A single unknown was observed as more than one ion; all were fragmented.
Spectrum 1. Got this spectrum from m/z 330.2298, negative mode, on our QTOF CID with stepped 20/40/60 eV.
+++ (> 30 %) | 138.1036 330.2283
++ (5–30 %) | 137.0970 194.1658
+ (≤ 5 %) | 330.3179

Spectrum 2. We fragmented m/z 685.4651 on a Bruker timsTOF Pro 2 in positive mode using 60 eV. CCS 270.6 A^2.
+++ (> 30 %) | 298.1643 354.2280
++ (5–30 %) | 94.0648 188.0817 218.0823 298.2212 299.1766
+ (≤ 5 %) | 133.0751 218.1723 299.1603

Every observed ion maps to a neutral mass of 331.2371 from 330.2298 as [M-H]-, 331.2379 from 685.4651 as [2M+Na]+.
Question: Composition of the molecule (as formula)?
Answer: C18H29N5O
Question: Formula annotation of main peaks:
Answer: from the [M-H]- precursor, 194.1658 C11H20N3-, 138.1036 C7H12N3-
Question: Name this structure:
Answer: 1-(1,3-di-tert-butyl-1H-pyrazol-5-yl)-3-[(1-methyl-1H-pyrrol-3-yl)methyl]urea
Question: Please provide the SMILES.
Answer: Cn1ccc(CNC(=O)Nc2cc(C(C)(C)C)nn2C(C)(C)C)c1
